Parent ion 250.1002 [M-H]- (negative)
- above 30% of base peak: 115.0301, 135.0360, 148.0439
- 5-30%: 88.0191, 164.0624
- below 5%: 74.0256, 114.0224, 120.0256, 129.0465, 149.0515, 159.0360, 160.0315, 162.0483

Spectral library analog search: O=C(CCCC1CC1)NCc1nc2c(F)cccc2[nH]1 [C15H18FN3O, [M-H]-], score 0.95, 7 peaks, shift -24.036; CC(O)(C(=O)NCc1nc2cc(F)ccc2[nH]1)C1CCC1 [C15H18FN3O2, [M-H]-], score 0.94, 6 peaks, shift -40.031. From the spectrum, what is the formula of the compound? C12H14FN3O2. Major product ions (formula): 148.0439 C8H5FN2-, 135.0360 C7H4FN2-, 115.0301 C7H3N2-. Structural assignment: CCOCC(=O)NCc1nc2cc(F)ccc2[nH]1. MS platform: Bruker timsTOF Pro 2. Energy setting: 60 eV. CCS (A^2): 167.0.
